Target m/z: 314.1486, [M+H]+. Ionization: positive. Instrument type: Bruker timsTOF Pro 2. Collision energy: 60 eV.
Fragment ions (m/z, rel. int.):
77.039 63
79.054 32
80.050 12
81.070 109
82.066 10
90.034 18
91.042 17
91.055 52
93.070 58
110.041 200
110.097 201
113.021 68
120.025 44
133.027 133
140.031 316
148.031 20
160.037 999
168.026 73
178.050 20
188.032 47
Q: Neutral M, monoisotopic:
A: 313.1402
Q: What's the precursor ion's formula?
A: C15H19F3N3O+
Q: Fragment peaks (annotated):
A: 160.037 C7H5F3N+, 110.097 C7H12N+, 110.041 C6H5FN+
Q: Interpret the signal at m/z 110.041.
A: C6H5FN+
Q: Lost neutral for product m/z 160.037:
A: C8H14N2O
Q: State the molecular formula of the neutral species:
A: C15H18F3N3O
Q: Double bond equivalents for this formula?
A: 7
Q: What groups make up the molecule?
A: amide, primary amine, pyridine, pyrrolidine, trifluoromethyl
Q: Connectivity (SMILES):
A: NC12CCCC1CN(C(=O)Cc1cccc(C(F)(F)F)n1)C2
